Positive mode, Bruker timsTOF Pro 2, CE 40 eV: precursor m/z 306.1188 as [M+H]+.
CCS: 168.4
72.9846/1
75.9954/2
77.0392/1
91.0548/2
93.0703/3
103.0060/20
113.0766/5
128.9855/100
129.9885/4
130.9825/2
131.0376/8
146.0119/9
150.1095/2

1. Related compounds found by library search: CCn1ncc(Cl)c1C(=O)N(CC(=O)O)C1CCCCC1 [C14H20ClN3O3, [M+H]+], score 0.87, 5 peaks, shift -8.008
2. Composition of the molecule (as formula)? C13H18ClF2N3O
3. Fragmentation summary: 146.0119 C4H5ClN3O+; 131.0376 C5H8ClN2+; 128.9855 C4H2ClN2O+; 113.0766 C7H10F+; 103.0060 C3H4ClN2+; 93.0703 C7H9+
4. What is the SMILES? CCn1ncc(Cl)c1C(=O)NC1(C(F)F)CCCCC1
